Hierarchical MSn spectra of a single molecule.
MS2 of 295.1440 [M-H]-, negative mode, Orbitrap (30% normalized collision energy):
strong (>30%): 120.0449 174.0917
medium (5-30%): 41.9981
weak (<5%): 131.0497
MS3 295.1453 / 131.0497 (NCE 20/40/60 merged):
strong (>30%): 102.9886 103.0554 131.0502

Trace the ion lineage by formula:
C18H19N2O2-, minus C9H12N2O gives C9H7O-
1. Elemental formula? C18H20N2O2
2. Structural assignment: CCNC(=O)C(Cc1ccccc1)NC(=O)c1ccccc1
